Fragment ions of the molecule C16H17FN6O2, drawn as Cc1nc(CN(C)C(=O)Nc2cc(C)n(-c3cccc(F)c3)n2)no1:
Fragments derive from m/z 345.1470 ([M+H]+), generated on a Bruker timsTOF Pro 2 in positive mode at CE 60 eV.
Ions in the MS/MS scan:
mz,intensity,formula
95.0298,208,C6H4F+
97.0400,369,C4H5N2O+
122.0401,255,
128.0493,169,
135.0482,951,
148.0563,999,
149.0539,643,
150.0718,167,
151.0672,257,
163.0670,196,C9H8FN2+
175.0655,316,C10H8FN2+
218.0725,568,C11H9FN3O+
